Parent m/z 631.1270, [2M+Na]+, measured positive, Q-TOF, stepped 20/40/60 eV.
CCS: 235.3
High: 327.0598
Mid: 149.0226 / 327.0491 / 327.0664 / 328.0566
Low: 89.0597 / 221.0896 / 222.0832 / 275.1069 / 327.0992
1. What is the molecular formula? C15H13FN2O2S
2. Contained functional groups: amide, nitrile, benzene ring, thiophene, aryl fluoride
3. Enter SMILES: Cc1sc(NC(=O)COc2ccc(F)cc2)c(C#N)c1C
